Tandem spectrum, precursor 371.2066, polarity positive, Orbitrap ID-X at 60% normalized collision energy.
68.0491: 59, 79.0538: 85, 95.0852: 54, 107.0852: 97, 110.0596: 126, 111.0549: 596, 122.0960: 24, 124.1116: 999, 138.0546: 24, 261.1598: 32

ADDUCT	[M+H]+
NEUTRAL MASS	370.2005
FORMULA	C20H26N4O3
SMILES	Cc1cnc(OCC23CCCC2CN(C(=O)Cc2c(C)noc2C)C3)nc1
